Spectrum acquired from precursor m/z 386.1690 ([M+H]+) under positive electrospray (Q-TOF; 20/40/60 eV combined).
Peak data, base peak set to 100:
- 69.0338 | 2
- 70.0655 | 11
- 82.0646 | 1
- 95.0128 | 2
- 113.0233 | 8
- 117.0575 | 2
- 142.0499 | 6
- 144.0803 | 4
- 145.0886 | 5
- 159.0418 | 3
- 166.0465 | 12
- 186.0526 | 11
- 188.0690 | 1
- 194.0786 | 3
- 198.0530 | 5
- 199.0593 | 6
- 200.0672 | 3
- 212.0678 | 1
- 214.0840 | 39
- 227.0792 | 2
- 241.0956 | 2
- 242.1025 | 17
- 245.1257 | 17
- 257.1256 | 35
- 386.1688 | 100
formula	C18H22F3N3O3
smiles	CN1CCN(c2ccc(C(F)(F)F)cc2CNC(=O)C2(C(=O)O)CC2)CC1
